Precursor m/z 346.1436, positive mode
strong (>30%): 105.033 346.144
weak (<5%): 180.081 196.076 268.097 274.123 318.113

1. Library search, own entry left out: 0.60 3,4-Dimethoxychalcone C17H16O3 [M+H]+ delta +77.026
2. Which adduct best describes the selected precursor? [M+H]+
3. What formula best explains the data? C22H19NO3
4. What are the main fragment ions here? 274.123 C19H16NO+, 105.033 C7H5O+
5. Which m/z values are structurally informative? 105.033 = benzoyl
6. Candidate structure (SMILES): CCOC(=O)c1ccc(N(C(=O)c2ccccc2)c2ccccc2)cc1
7. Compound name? ethyl 4-(benzoylanilino)benzoate
8. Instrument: Orbitrap ID-X
9. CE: NCE 20
